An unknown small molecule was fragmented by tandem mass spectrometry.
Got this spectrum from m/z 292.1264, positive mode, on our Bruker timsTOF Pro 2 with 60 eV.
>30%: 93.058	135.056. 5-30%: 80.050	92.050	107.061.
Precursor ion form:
[M+H]+
Provide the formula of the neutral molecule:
C15H15F2N3O
Detected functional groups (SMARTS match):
urea, benzene ring, pyridine, aryl fluoride
Best-matching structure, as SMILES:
Fc1cccc(CCNC(=O)NCc2cccnc2)c1F
